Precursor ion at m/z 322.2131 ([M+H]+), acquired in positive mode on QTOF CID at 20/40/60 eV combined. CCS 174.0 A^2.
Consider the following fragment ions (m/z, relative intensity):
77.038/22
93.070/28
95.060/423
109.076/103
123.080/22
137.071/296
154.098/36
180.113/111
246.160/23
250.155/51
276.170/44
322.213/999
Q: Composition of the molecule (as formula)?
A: C17H27N3O3
Q: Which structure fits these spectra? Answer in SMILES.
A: C(CC(=O)NC1CC(OCC)C12CCOCC2)c1cncn1C
